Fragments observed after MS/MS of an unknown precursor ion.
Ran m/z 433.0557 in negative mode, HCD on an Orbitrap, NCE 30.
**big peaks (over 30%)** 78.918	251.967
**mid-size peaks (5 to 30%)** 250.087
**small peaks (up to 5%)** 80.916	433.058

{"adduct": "[M-H]-", "neutral_mass": "434.0630", "precursor_ion": "C23H18BrN2O2-", "fragments": "251.967 C10H7BrNO2-, 250.087 C16H12NO2-, 78.918 Br-", "diagnostic_ions": "78.918 = bromide", "formula": "C23H19BrN2O2", "rdbe": "15", "groups": "amide; lactam; benzene ring; aryl bromide", "smiles": "O=C(Nc1ccccc1Br)C1CC(=O)N(c2ccc3c4c(cccc24)CC3)C1"}
